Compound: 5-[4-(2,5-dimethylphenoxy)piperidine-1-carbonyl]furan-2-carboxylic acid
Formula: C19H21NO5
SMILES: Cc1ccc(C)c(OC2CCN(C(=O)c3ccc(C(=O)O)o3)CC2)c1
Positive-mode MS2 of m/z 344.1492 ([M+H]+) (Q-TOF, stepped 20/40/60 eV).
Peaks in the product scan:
84.081 9 C5H10N+
95.013 19 C5H3O2+
139.004 100 C6H3O4+
168.030 6 C7H6NO4+
222.077 69 C11H12NO4+
344.149 5 C19H22NO5+
